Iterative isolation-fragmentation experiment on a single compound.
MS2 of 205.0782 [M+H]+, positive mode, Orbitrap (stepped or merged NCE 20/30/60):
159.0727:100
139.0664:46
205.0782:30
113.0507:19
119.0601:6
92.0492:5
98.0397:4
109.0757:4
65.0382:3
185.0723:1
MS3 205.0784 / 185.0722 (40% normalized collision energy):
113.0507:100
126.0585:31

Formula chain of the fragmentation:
C8H11F2N2O2+, minus FH gives C8H10FN2O2+
- From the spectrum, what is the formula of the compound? C8H10F2N2O2
- Which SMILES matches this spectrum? c1c(C(F)F)nn(C(C)C(=O)O)c1C
- Identified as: 2-[3-(difluoromethyl)-5-methyl-1H-pyrazol-1-yl]propanoic acid
